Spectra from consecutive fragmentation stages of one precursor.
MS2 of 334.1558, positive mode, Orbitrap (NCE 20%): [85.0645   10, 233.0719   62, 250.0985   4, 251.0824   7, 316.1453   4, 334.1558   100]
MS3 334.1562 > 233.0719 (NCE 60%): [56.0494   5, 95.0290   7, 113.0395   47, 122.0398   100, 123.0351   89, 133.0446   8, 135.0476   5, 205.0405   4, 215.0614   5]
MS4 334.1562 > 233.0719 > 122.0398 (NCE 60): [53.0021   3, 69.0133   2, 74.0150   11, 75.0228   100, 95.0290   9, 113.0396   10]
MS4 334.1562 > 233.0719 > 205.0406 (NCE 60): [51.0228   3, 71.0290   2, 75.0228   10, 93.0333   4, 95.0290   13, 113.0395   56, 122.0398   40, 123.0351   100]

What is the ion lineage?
C17H21FN3O3+ -(C5H11NO)-> C12H10FN2O2+ -(C2H4)-> C10H6FN2O2+
adduct	[M+H]+
formula	C17H20FN3O3
smiles	CCOc1cn(-c2ccc(F)cc2)nc1C(=O)NCC1CCCO1
